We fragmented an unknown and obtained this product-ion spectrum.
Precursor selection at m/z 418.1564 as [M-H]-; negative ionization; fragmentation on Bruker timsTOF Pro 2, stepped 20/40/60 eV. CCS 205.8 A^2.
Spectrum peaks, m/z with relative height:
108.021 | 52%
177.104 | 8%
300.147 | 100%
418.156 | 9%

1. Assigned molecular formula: C19H25N5O4S
2. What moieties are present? methoxy; aniline nitrogen; urea; benzene ring; piperazine; pyrazole
3. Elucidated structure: COc1ccccc1N1CCN(C(=O)Nc2ccnn2C2CCS(=O)(=O)C2)CC1
